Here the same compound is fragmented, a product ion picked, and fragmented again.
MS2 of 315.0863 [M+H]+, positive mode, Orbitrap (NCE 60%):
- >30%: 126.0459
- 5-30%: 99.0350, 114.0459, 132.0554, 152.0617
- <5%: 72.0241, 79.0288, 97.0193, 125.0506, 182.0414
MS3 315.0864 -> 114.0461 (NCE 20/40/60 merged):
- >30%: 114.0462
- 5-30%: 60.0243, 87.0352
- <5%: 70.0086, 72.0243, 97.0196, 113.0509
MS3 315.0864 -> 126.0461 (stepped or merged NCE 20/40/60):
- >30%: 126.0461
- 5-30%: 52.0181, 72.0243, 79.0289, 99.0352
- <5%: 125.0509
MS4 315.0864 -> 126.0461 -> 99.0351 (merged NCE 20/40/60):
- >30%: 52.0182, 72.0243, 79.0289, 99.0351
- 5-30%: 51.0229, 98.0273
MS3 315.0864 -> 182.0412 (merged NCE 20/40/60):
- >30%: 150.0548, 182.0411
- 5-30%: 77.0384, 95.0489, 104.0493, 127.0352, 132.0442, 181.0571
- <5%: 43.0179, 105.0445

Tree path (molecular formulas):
C13H11F4N4O+ -(C9H6F3NO)-> C4H5FN3+
C13H11F4N4O+ -(C8H6F3NO)-> C5H5FN3+ -(CHN)-> C4H4FN2+
C13H11F4N4O+ -(C4H5F2N3)-> C9H6F2NO+
Formula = C13H10F4N4O
Smiles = Fc1cncnc1N1CC(Oc2ccnc(C(F)(F)F)c2)C1
